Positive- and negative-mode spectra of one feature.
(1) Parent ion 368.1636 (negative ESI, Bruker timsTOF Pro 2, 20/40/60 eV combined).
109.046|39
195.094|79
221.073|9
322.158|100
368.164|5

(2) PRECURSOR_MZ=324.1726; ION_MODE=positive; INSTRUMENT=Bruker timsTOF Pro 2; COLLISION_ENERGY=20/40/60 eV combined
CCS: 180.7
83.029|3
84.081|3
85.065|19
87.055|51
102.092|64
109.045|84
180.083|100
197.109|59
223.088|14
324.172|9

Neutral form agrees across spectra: 323.1654 from 368.1636 as [M+HCOO]-; 323.1653 from 324.1726 as [M+H]+.
1. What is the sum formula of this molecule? C16H22FN3O3
2. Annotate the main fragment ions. from the [M+H]+ precursor, 197.109 C10H14FN2O+, 180.083 C10H11FNO+, 109.045 C7H6F+, 102.092 C5H12NO+, 87.055 C3H7N2O+
3. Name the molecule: 2-(4-fluorophenyl)-N-[2-({[(oxolan-2-yl)methyl]carbamoyl}amino)ethyl]acetamide
4. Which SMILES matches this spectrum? O=C(Cc1ccc(F)cc1)NCCNC(=O)NCC1CCCO1
